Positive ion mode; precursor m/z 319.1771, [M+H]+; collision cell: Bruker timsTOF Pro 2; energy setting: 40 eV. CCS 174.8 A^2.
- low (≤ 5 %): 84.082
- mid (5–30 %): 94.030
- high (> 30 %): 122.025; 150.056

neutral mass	318.1692
formula	C16H22N4O3
precursor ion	C16H23N4O3+
smiles	c1cc(C(=O)N2CCCC(N3CCNC3=O)C2)cnc1OCC
